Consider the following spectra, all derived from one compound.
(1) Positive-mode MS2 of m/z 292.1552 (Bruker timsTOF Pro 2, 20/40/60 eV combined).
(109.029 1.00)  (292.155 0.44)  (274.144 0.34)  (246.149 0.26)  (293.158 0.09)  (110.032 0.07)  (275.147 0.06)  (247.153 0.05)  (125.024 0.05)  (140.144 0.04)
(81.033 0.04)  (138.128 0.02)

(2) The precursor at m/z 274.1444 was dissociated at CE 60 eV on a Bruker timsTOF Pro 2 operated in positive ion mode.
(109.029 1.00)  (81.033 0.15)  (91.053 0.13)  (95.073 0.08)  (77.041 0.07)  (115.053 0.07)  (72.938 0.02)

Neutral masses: 291.1479 from 292.1552 as [M+H]+; 291.1477 from 274.1444 as [M+H-H2O]+.
- Which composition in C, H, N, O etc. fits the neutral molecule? C16H21NO4
- Major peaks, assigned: from the [M+H-H2O]+ precursor, 109.029 C6H5O2+; 95.073 C6H9N+; 91.053 C7H7+; 81.033 C5H5O+
- Annotated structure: O=C(O)Cc1occc1C(=O)N1CCC2(CCCCC2)C1
